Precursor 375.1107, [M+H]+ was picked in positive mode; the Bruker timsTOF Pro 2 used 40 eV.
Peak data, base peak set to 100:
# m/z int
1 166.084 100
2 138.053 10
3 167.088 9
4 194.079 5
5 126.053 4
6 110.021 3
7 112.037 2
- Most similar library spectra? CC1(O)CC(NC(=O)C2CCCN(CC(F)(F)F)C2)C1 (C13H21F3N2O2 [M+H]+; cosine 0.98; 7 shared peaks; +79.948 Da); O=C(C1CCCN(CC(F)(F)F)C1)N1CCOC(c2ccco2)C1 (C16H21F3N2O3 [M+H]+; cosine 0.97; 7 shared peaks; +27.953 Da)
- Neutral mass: 374.1024
- What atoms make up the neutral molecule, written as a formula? C15H17F3N4O2S
- PRECURSOR_FORMULA: C15H18F3N4O2S+
- Double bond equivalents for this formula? 8
- Substructure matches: amide; tertiary amine; piperidine; thiophene; trifluoromethyl
- Exam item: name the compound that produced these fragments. N-{[5-(thiophen-2-yl)-1,2,4-oxadiazol-3-yl]methyl}-1-(2,2,2-trifluoroethyl)piperidine-3-carboxamide
- Inferred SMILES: O=C(NCc1noc(-c2cccs2)n1)C1CCCN(CC(F)(F)F)C1
